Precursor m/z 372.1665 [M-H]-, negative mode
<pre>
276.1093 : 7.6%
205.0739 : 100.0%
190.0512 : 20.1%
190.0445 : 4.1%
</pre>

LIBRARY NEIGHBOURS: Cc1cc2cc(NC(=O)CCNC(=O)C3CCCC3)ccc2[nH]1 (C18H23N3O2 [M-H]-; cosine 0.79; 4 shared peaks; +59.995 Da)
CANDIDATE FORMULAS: C18H23N5O4 (-3.3 ppm), C13H23N7O6 (+7.5 ppm), C15H30ClF2N3OS (-7.6 ppm), C16H28ClN5OS (+9.3 ppm), C22H20FN5 (+9.4 ppm); 66 CHNOPSFCl formulas within 10 ppm
FORMULA: C18H23N5O4
FRAGMENTS: 276.1093 C12H14N5O3-, 205.0739 C9H9N4O2-
SMILES: Cn1c(=O)c2cc(NC(=O)CCNC(=O)C3CCCC3)cnc2n(C)c1=O
INSTRUMENT: Bruker timsTOF Pro 2
COLLISION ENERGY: 40 eV
CCS: 203.9
